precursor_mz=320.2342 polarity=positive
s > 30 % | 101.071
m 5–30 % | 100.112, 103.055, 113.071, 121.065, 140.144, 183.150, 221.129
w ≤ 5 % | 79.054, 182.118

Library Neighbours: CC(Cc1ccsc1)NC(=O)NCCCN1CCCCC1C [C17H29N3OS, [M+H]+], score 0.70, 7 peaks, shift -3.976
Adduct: [M+H]+
Neutral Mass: 319.2260
Formula: C18H29N3O2
Smiles: CC1CCN(C(C)CNC(=O)NC(CO)c2ccccc2)CC1
Instrument: Bruker timsTOF Pro 2
Collision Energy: 40 eV
Ccs: 179.7
